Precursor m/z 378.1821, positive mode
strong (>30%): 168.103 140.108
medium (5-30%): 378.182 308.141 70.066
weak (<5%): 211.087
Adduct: [M+H]+
Neutral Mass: 377.1739
Formula: C22H23N3O3
Fragments: 308.141 C18H18N3O2+; 168.103 C9H14NO2+; 140.108 C8H14NO+; 70.066 C4H8N+
Diagnostic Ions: 70.066 = pyrrolinium (proline/pyrrolidine immonium)
Smiles: CCCC(=O)N1CCCC1C(=O)Nc1ccc(-c2nc3ccccc3o2)cc1
Instrument: Bruker timsTOF Pro 2
Collision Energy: 20 eV
Ccs: 200.5
